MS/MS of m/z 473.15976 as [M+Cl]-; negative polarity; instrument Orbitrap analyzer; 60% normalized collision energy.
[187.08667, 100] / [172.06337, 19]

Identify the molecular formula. C23H26N4O5
What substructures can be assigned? amide; methoxy; benzene ring
Connectivity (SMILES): CCNC(=O)CCc1nc2ccccc2n(CC(=O)Nc2cc(OC)cc(OC)c2)c1=O
State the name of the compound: 3-(4-{[(3,5-DIMETHOXYPHENYL)CARBAMOYL]METHYL}-3-OXO-3,4-DIHYDROQUINOXALIN-2-YL)-N-ETHYLPROPANAMIDE
